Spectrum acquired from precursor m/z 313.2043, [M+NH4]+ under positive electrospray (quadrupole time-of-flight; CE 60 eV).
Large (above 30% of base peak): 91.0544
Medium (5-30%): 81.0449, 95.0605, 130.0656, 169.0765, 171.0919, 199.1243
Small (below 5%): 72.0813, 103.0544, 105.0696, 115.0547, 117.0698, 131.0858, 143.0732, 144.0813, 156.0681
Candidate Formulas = C8H22FN9S (+0.6 ppm), C15H22FN3O2 (+2.9 ppm), C15H25N3OS (-4.6 ppm), C18H21N3O (+6.8 ppm), C8H19F2N9O (+8.2 ppm); 14 CHNOPSFCl formulas within 10 ppm
Formula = C15H22FN3O2
Fragments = 130.0656 C9H8N+; 103.0544 C8H7+; 91.0544 C7H7+
Smiles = CNC(=O)NC(=O)CNC(Cc1ccc(F)cc1)C(C)C
